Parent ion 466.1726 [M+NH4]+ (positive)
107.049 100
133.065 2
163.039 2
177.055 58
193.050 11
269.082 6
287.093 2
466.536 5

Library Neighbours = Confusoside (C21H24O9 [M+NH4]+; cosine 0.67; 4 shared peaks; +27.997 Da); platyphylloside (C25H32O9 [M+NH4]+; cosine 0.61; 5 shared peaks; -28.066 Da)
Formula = C22H24O10
Precursor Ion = C22H28NO10+
Fragments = 269.082 C16H13O4+; 193.050 C10H9O4+; 177.055 C10H9O3+; 107.049 C7H7O+
Class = Organic oxygen compounds > Organooxygen compounds > Carbohydrates and carbohydrate conjugates
Np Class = Shikimates and Phenylpropanoids / Phenylpropanoids (C6-C3)
Groups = ester; phenol; alcohol; glycoside; benzene ring
Smiles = O(Cc1ccccc1OC1OC(CO)C(O)C(O)C1O)C(=O)C=Cc1ccc(O)c(O)c1
Name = populoside
Main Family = Salicaceae
Instrument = Orbitrap ID-X
Collision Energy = 20% (normalized)
